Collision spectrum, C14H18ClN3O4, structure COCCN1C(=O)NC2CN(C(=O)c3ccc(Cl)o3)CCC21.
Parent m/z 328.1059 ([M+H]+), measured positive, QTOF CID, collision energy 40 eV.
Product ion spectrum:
82.066; 3 | 84.081; 3 | 97.040; 3 | 99.056; 2 | 125.071; 9 | 128.974; 100 | 151.087; 7 | 194.093; 4 | 210.032; 15 | 296.080; 16
